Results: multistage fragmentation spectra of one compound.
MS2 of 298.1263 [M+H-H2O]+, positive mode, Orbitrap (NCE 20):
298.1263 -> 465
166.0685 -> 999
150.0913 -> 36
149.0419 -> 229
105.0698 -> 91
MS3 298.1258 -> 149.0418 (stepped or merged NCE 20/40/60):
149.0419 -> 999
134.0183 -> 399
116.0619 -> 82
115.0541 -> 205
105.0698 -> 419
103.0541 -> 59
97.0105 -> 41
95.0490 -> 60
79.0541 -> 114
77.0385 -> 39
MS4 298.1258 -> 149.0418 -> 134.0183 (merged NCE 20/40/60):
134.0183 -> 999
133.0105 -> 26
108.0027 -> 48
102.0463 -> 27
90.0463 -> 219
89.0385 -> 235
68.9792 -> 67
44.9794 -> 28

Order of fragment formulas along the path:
C18H20NOS+ -(C9H11NO)-> C9H9S+ -(CH3)-> C8H6S+
Question: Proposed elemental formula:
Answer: C18H21NO2S
Question: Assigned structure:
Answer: Cc1cccc(CC(=O)NCC2(O)CCCc3sccc32)c1
